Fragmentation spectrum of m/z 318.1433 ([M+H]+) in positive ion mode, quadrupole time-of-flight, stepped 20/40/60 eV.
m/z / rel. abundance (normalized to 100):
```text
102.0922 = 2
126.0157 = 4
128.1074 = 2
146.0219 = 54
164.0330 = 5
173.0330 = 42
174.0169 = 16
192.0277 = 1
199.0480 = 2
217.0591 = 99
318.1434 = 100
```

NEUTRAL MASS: 317.1351
PRECURSOR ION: C14H19F3N3O2+
FRAGMENTS: 217.0591 C9H8F3N2O+; 174.0169 C7H3F3NO+; 173.0330 C7H4F3N2+; 146.0219 C6H3F3N+
FORMULA: C14H18F3N3O2
RDBE: 6
GROUPS: amide, tertiary amine, pyridine, morpholine, trifluoromethyl
SMILES: CC1COCCN1CCNC(=O)c1ccc(C(F)(F)F)cn1
